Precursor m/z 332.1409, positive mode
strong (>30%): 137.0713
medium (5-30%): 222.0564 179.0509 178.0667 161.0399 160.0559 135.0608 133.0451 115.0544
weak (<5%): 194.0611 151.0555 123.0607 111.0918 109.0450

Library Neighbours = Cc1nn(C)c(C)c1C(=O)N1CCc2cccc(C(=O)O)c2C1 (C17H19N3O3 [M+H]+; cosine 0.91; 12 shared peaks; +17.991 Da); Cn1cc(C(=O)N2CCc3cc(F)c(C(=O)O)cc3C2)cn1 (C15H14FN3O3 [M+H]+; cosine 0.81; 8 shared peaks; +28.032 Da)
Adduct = [M+H]+
Formula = C17H18FN3O3
Fragments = 222.0564 C11H9FNO3+, 160.0559 C10H7FN+, 137.0713 C7H9N2O+, 135.0608 C9H8F+, 115.0544 C9H7+
Smiles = Cc1nn(C)c(C)c1C(=O)N1CCc2c(F)ccc(C(=O)O)c2C1
Name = 5-fluoro-2-(1,3,5-trimethyl-1H-pyrazole-4-carbonyl)-1,2,3,4-tetrahydroisoquinoline-8-carboxylic acid
Instrument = Bruker timsTOF Pro 2
Collision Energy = 40 eV
Ccs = 174.5
